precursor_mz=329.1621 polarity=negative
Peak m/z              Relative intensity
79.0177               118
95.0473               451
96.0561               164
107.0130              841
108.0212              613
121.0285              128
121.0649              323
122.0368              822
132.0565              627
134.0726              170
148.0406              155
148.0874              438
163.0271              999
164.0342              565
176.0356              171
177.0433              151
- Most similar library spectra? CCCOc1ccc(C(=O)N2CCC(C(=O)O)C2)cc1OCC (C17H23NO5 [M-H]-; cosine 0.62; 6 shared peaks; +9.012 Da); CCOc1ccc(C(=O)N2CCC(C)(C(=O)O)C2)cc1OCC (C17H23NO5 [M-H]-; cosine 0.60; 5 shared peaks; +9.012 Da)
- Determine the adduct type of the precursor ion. [M-H]-
- Which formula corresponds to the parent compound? C17H22N4O3
- Output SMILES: C1(c2n[nH]c(C)n2)CCCCN1C(=O)c1ccc(OC)c(OC)c1
- Which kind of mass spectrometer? Bruker timsTOF Pro 2
- CE: 60 eV
- Collision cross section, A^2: 192.6
